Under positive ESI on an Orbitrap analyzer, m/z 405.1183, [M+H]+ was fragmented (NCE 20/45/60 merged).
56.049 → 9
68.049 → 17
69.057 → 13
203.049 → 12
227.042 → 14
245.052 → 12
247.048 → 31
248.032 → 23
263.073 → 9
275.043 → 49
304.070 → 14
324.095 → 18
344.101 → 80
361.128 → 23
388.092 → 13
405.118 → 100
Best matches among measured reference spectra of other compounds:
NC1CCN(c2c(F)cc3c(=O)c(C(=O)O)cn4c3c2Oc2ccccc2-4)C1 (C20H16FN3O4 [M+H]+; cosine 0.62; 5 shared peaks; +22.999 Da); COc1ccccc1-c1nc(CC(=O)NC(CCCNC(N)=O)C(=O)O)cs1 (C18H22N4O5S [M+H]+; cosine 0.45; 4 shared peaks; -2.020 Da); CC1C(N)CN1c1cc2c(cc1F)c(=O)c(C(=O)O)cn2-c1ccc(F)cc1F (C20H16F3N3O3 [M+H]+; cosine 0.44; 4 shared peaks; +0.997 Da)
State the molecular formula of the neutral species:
C19H15F3N4O3
Predicted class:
Diazanaphthalenes / Naphthyridines
Functional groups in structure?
carboxylic acid, primary amine, benzene ring, pyridine, pyrrolidine, aryl fluoride
Please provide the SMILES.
Fc1cc2c(=O)c(C(=O)O)cn(-c3ccc(F)cc3F)c2nc1N1CCC(N)C1
What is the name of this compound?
Tosufloxacin
